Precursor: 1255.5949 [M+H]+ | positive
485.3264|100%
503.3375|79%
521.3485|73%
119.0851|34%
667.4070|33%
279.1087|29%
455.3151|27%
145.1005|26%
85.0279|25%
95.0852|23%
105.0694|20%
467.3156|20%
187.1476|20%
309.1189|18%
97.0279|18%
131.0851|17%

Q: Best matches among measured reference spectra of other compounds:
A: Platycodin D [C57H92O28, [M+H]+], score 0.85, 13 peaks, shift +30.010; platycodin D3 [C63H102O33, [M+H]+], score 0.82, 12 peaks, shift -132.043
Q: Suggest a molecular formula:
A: C58H94O29
Q: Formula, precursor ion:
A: C58H95O29+
Q: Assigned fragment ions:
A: 309.1189 C12H21O9+, 97.0279 C5H5O2+, 85.0279 C4H5O2+
Q: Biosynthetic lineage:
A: Terpenoids / Triterpenoids
Q: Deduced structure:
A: CC1OC(OC2C(OC(=O)C34CCC(C)(C)CC3C3=CCC5C6(C)CC(O)C(OC7OC(COC8OC(CO)C(O)C(O)C8O)C(O)C(O)C7O)C(CO)(CO)C6CCC5(C)C3(C)CC4O)OCC(O)C2O)C(O)C(O)C1OC1OCC(O)C(O)C1O
Q: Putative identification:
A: Deapi-platycodin D3
Q: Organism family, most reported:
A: Campanulaceae
Q: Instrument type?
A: Orbitrap ID-X
Q: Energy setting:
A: merged NCE 15/20/60
